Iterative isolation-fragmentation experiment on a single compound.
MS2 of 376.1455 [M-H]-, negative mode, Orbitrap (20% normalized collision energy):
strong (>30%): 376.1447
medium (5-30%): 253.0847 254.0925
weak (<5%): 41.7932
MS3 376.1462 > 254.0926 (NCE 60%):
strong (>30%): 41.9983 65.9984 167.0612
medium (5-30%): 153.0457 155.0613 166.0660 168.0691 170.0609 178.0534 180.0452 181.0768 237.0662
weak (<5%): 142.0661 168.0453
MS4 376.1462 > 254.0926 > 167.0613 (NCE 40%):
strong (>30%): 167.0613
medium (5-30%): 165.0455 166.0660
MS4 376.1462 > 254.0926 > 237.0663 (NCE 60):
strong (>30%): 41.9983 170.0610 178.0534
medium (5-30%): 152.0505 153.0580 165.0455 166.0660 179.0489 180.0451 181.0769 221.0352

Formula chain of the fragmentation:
C22H19FN3O2- -(C8H7F)-> C14H12N3O2- -(C3H5NO2)-> C11H7N2-
C22H19FN3O2- -(C8H7F)-> C14H12N3O2- -(H3N)-> C14H9N2O2-
Which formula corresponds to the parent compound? C22H20FN3O2. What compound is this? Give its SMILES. Cc1[nH]c2ccccc2c1C1=C(NCCc2ccc(F)cc2)C(=O)N(C)C1=O. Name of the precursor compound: IM-12.
